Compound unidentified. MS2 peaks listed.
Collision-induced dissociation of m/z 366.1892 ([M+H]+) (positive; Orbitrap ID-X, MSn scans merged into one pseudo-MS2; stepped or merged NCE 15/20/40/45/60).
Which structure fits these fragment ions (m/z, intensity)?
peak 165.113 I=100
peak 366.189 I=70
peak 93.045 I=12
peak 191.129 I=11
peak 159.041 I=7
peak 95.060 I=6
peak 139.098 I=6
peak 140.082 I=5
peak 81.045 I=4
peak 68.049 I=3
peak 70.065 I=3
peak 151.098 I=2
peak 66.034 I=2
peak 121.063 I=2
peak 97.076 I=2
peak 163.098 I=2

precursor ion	C18H23F3N5+
fragments	191.129 C10H15N4+; 165.113 C8H13N4+; 93.045 C5H5N2+
formula	C18H22F3N5
rdbe	9
groups	tertiary amine, benzene ring, piperazine, pyrimidine, trifluoromethyl
smiles	CN(C)c1ccnc(N2CCN(Cc3ccccc3C(F)(F)F)CC2)n1
